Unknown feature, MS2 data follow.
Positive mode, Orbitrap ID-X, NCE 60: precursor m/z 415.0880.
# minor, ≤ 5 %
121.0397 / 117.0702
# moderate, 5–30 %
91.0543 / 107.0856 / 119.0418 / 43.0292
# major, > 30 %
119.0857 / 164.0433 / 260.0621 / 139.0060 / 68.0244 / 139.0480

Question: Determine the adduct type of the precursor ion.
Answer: [M+H]+
Question: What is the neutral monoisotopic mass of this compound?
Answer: 414.0794
Question: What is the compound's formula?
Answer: C14H13ClF6N6
Question: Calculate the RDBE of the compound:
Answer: 8
Question: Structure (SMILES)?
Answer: n1c(NC(C)C(F)(F)F)nc(NC(C)C(F)(F)F)nc1-c1cccc(Cl)n1
Question: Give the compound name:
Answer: Vorasidenib
